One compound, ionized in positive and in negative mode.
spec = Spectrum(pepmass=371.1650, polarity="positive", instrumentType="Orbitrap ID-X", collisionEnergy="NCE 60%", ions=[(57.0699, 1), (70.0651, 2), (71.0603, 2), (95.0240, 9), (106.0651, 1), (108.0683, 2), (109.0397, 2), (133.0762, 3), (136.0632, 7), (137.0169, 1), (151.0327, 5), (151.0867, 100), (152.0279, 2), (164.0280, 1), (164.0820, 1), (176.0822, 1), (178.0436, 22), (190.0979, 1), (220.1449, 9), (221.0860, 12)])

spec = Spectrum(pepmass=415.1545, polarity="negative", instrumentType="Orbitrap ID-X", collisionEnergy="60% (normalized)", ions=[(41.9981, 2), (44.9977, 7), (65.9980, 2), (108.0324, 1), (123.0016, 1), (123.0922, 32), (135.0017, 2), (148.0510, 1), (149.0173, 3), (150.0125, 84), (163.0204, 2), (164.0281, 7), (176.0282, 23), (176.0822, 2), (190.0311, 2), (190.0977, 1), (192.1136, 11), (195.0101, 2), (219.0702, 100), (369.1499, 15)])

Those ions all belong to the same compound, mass 370.1577 from 371.1650 as [M+H]+, 370.1563 from 415.1545 as [M+HCOO]-.
FORMULA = C18H22N6OS
FRAGMENTS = from the [M+HCOO]- precursor, 369.1499 C18H21N6OS-; 219.0702 C10H11N4S-; 176.0282 C8H6N3S-; 150.0125 C6H4N3S-; 123.0922 C7H11N2-
SMILES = CC(C)(C)c1[nH]ncc1C(=O)N1CCN(c2ncnc3sccc23)CC1
